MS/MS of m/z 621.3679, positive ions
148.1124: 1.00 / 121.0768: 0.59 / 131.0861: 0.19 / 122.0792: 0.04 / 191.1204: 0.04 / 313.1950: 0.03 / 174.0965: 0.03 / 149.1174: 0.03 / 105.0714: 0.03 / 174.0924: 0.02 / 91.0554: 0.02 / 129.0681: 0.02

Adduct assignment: [2M+H]+. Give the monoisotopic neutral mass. 310.1794. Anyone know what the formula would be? C18H22N4O. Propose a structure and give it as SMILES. n1cc2c([nH]1)CC(NC(=O)N1CCc3ccccc3C1C)CC2. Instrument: Bruker timsTOF Pro 2. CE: 60 eV. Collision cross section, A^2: 237.1.
